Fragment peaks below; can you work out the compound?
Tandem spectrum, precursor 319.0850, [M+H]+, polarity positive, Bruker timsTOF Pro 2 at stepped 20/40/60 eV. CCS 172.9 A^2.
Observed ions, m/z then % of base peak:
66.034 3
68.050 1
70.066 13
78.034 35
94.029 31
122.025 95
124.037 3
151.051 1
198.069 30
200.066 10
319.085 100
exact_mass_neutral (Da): 318.0771
Ion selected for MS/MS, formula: C16H16ClN2O3+
For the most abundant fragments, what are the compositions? 198.069 C10H13ClNO+, 122.025 C6H4NO2+, 94.029 C5H4NO+, 78.034 C5H4N+, 70.066 C4H8N+
Calculated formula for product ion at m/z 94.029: C5H4NO+
Single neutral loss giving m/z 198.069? C6H3NO2
Characteristic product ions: 70.066 = pyrrolinium (proline/pyrrolidine immonium)
Chemical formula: C16H15ClN2O3
Unsaturation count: 10
Functional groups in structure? amide, phenol, benzene ring, pyridine, pyrrolidine, aryl chloride
Inferred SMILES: Clc1cccc(OC2CCN(C(=O)c3ccncc3O)C2)c1
